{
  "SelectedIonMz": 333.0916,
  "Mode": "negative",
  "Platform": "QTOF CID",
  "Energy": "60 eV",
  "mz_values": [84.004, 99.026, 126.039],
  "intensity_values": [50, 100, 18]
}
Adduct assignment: [M-H]-
Monoisotopic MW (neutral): 334.0987
Formula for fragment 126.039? C6H8NS-
Neutral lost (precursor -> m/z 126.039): C10H9NO4
Empirical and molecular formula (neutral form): C16H18N2O4S
Sum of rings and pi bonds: 9
Putative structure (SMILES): COCc1cc(NC(=O)c2scnc2C(C)C)cc(C(=O)O)c1
